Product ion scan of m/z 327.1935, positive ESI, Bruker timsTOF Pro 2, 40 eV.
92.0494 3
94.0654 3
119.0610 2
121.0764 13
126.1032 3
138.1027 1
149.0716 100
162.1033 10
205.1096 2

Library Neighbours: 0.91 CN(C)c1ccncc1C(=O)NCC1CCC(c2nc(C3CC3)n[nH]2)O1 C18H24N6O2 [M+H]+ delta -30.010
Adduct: [M+H]+
Formula: C17H22N6O
Fragments: 162.1033 C9H12N3+; 149.0716 C8H9N2O+; 121.0764 C7H9N2+; 94.0654 C6H8N+; 92.0494 C6H6N+
Rdbe: 10
Smiles: CN(C)c1ccncc1C(=O)NCC1CCCN1c1cccnn1
Name: 4-(dimethylamino)-N-{[1-(pyridazin-3-yl)pyrrolidin-2-yl]methyl}pyridine-3-carboxamide
